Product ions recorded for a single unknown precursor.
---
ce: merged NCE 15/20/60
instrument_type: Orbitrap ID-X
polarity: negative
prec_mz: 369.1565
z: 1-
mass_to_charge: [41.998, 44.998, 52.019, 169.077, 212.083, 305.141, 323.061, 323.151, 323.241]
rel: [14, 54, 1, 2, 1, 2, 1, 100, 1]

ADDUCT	[M+HCOO]-
NEUTRAL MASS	324.1586
PRECURSOR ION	C19H21N4O4-
FRAGMENTS	323.151 C18H19N4O2-; 41.998 CNO-
NEUTRAL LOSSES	CH2O2 (formic acid from the adduct) to 323.151
DIAGNOSTIC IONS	41.998 = cyanate
FORMULA	C18H20N4O2
RDBE	11
GROUPS	amide; benzene ring
SMILES	Cc1ccc(-c2ccc(C(=O)NC3CCC(C(N)=O)C3)cc2)nn1
